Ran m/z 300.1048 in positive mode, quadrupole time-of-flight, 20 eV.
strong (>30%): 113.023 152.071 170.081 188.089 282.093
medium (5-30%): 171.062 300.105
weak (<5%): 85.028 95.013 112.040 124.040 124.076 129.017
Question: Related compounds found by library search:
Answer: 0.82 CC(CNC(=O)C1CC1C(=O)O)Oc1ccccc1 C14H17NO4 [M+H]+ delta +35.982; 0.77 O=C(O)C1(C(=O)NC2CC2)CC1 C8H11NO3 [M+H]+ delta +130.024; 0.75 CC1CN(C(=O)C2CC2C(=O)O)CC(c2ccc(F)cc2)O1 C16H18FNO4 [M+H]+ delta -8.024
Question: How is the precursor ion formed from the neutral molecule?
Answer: [M+H]+
Question: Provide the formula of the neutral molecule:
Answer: C14H15F2NO4
Question: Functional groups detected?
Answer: carboxylic acid, amide, benzene ring, aryl fluoride
Question: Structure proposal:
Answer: CC(COc1ccc(F)cc1F)NC(=O)C1CC1C(=O)O
Question: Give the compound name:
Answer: 2-{[1-(2,4-difluorophenoxy)propan-2-yl]carbamoyl}cyclopropane-1-carboxylic acid
